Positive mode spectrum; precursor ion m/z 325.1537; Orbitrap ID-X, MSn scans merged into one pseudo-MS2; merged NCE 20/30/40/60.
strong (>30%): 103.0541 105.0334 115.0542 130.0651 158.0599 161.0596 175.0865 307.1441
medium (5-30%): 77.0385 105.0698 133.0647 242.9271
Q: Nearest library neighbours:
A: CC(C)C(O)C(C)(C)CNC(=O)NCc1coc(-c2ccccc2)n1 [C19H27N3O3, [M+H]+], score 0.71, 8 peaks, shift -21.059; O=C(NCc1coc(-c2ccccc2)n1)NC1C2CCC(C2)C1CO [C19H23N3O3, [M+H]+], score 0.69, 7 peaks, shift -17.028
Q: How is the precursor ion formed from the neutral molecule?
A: [M+H]+
Q: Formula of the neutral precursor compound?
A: C19H20N2O3
Q: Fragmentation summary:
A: 175.0865 C10H11N2O+; 158.0599 C10H8NO+; 115.0542 C9H7+
Q: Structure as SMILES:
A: OC(=O)CCC(=NNC(=O)CCc1ccccc1)c1ccccc1
Q: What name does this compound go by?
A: (Chimeric precursor selection)
